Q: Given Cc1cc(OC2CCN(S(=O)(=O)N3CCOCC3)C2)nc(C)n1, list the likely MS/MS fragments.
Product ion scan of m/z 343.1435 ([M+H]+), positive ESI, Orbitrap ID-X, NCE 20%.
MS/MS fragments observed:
72.0805 (5, C4H10N+), 84.0441 (8, C4H6NO+), 125.0707 (100, C6H9N2O+), 147.1169 (5), 155.1177 (4), 219.0799 (26, C8H15N2O3S+), 343.1436 (37, C14H23N4O4S+)
